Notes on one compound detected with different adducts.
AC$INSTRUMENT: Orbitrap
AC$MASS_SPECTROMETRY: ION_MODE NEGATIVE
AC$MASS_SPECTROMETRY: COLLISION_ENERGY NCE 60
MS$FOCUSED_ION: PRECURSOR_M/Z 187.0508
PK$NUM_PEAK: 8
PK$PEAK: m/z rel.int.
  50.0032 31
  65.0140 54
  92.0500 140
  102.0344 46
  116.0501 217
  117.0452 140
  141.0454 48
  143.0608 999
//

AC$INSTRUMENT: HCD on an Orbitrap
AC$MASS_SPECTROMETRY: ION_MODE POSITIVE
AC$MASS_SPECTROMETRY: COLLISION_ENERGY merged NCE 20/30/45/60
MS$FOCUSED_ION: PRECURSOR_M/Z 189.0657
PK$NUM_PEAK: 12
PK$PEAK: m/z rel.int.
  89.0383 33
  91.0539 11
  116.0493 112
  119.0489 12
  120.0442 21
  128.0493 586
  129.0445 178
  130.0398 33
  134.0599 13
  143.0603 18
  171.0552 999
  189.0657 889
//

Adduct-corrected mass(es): 188.0581 from 187.0508 as [M-H]-; 188.0584 from 189.0657 as [M+H]+.
FORMULA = C10H8N2O2
FRAGMENTS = from the [M-H]- precursor, 143.0608 C9H7N2-, 141.0454 C9H5N2-
SMILES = Nc1c(C(=O)O)cnc2ccccc12
